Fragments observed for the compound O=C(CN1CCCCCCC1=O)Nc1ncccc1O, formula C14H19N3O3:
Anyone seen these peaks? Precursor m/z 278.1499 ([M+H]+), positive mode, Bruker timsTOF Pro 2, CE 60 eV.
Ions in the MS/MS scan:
[112.112, 100] [C7H14N+] [111.056, 36] [C5H7N2O+] [96.081, 56] [C6H10N+] [95.085, 28] [C7H11+] [84.081, 18] [C5H10N+] [81.070, 25] [C6H9+] [79.054, 25] [C6H7+] [70.065, 25] [C4H8N+]
